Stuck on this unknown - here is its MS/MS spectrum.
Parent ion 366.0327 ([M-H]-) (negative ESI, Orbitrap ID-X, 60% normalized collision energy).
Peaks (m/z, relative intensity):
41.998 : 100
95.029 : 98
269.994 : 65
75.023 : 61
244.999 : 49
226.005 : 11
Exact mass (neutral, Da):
367.0411
Write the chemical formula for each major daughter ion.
269.994 C14H5ClNO3-, 95.029 C6H4F-, 41.998 CNO-
Which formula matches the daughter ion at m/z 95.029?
C6H4F-
Marker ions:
41.998 = cyanate
Best-fit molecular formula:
C20H11ClFNO3
Substructures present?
amide; benzene ring; aryl fluoride; aryl chloride
SMILES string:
O=C(Nc1ccc2c(=O)c3cccc(Cl)c3oc2c1)c1cccc(F)c1
